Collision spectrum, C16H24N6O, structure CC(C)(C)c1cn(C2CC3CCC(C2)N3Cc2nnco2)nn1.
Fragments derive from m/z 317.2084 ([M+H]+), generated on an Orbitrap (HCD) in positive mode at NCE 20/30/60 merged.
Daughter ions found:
strong (>30%): 80.0491 [C5H6N+] 122.0962 [C8H12N+] 192.1131 [C10H14N3O+]
medium (5-30%): 67.0539 [C5H7+] 93.0696 [C7H9+] 124.1119 [C8H14N+] 219.1857 289.2024 317.2078 [C16H25N6O+]
weak (<5%): 55.0540 [C4H7+] 68.0492 [C4H6N+] 71.0236 [C2H3N2O+] 91.0539 [C7H7+] 94.0648 [C6H8N+] 247.1917 [C14H23N4+]
